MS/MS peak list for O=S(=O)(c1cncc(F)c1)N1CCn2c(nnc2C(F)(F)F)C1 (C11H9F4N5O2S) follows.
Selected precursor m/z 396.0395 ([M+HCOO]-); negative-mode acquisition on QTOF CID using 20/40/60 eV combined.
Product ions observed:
[350.034]=3 <C11H8F4N5O2S->
[159.987]=100 <C5H3FNO2S->
[96.025]=60 <C5H3FN->
CCS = 172.7
